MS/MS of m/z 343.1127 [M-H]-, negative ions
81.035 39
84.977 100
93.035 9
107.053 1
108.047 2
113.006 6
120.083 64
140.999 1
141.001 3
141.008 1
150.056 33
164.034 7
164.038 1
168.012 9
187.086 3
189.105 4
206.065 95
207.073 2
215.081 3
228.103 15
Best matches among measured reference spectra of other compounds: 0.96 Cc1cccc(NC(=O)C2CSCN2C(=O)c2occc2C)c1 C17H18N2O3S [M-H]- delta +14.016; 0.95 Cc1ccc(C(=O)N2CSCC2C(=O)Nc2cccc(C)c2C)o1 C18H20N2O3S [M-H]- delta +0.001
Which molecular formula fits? C18H20N2O3S
PRECURSOR_FORMULA: C18H19N2O3S-
Propose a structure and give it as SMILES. Cc1ccc(NC(=O)C2CSCN2C(=O)c2ccc(C)o2)c(C)c1
Which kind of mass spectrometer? Bruker timsTOF Pro 2
CE: 40 eV
CCS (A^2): 184.8
